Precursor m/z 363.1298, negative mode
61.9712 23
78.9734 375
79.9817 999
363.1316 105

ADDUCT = [M-H]-
FORMULA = C17H21FN4O2S
FRAGMENTS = 79.9817 H2NO2S-; 78.9734 HNO2S-
GROUPS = sulfonamide, benzene ring, piperidine, pyrimidine, aryl fluoride
SMILES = Cc1cnc(N2CCC(CS(N)(=O)=O)CC2)nc1-c1ccccc1F
NAME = {1-[4-(2-fluorophenyl)-5-methylpyrimidin-2-yl]piperidin-4-yl}methanesulfonamide
INSTRUMENT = Bruker timsTOF Pro 2
COLLISION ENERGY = 40 eV
CCS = 199.8
